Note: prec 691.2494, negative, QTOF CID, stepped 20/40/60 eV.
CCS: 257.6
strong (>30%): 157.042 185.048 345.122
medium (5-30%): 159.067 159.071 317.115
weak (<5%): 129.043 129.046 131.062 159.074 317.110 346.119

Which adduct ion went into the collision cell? [2M-H]-. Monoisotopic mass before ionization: 346.1291. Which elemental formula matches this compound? C17H14N8O. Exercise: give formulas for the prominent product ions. 345.122 C17H13N8O-; 185.048 C9H5N4O-; 159.067 C8H7N4-; 129.046 C8H5N2-. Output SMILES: O=C(Cc1ccc(-n2cnnn2)cc1)Nc1cc(-c2ccncc2)n[nH]1.
